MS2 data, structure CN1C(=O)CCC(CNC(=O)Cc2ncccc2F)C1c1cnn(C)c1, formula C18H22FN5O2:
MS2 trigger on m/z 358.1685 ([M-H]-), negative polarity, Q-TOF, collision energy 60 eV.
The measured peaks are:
strong (>30%): 110.041 [C6H5FN-]
medium (5-30%): 132.031 133.039 [C7H5N2O-]
weak (<5%): 90.034 [C6H4N-] 115.030 [C7H3N2-] 132.038 136.019 145.042
